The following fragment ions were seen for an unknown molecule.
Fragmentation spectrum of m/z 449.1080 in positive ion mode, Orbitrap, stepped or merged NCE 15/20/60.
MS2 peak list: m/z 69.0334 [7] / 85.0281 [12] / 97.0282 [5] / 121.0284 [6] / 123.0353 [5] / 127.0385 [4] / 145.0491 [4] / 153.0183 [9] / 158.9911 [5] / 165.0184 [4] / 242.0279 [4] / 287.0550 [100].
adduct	[M+H]+
diagnostic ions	153.0183 = flavonoid A-ring RDA ion (1,3A+)
formula	C21H20O11
class	Flavonoid glycosides
np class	Shikimates and Phenylpropanoids; Flavonoids
groups	phenol, alcohol, glycoside, benzene ring
smiles	O=c1c(OC2OC(CO)C(O)C(O)C2O)c(-c2ccc(O)cc2)oc2cc(O)cc(O)c12
name	Astragalin
reported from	Camellia sinensis, Phaseolus vulgaris, Ginkgo biloba, among others
